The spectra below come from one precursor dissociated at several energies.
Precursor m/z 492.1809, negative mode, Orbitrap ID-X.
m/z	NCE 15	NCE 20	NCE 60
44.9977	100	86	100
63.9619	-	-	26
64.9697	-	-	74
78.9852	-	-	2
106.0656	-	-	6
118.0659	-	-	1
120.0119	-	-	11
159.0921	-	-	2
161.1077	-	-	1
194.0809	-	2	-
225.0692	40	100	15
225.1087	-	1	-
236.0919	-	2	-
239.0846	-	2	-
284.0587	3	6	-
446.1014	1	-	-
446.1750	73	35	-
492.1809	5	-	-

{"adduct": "[M+HCOO]-", "formula": "C22H29N3O5S", "smiles": "COc1ccc(CC(=O)NCCS(=O)(=O)N2CCN(c3ccccc3)CC2)cc1OC"}
